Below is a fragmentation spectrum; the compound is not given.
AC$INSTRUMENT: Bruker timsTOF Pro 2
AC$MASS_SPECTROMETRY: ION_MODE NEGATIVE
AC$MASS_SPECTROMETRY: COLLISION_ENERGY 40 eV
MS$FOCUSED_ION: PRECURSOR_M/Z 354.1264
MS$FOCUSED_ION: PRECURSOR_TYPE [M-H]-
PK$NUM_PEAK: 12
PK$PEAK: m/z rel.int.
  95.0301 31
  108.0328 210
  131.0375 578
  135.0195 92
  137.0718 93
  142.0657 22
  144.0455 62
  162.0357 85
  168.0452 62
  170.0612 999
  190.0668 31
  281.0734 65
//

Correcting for [M-H]-, the parent compound comes out at 354.1264 + 1.0073 = 355.1337 Da.
Mass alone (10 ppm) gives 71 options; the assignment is C19H18FN3O3, error +1.3 ppm, RDBE 12.
Observed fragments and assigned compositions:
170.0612 C11H8NO-, loss of C8H9FN2O2
162.0357 C9H5FNO-, loss of C10H12N2O2
137.0718 C7H9N2O-, loss of C12H8FNO2
135.0195 C6H3N2O2-, loss of C13H14FNO
108.0328 C5H4N2O-, loss of C14H13FNO2
Substructures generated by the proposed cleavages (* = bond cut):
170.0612 *CCc1ncc(-c2ccccc2*)o1
162.0357 *c1ncc(-c2ccccc2F)o1
137.0718 *Nc1ccc(=O)n(CC)c1
135.0195 *C(=O)Nc1ccc(=O)n(*)c1
Solution: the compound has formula C19H18FN3O3 and SMILES CCn1cc(NC(=O)CCc2ncc(-c3ccccc3F)o2)ccc1=O.
